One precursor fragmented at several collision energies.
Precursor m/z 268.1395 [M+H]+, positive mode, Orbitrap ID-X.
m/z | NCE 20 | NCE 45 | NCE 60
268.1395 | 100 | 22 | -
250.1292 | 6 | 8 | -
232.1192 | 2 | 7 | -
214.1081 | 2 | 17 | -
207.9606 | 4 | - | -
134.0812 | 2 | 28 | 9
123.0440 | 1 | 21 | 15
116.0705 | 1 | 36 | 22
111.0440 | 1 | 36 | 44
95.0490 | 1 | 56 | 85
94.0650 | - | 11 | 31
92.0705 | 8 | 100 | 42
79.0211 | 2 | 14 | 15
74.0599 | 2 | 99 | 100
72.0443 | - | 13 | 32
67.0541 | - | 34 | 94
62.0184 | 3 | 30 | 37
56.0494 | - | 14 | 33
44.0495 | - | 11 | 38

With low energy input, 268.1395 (C10H22NO7+) is the prominent product ion; with high energy input, 74.0599 (C3H8NO+) is.
Main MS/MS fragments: 214.1081 C10H16NO4+, 134.0812 C5H12NO3+, 123.0440 C7H7O2+, 116.0705 C5H10NO2+, 111.0440 C6H7O2+, 94.0650 C6H8N+, 92.0705 C3H10NO2+, 74.0599 C3H8NO+. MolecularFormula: C10H21NO7. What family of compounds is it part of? Organic oxygen compounds > Organooxygen compounds > Alcohols and polyols. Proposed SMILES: OCC(CO)NC1CC(O)(CO)C(O)C(O)C1O. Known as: voglibose.
